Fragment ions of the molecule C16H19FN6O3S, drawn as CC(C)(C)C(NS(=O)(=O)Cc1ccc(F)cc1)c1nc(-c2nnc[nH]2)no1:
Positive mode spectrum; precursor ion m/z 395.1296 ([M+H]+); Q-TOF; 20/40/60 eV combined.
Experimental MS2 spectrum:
- 30-100%: 109.0454 [C7H6F+]
- 5-30%: 86.0972 [C5H12N+] 194.1349 246.0795 331.1691
- 0-5%: 83.0298
Collision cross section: 191.3
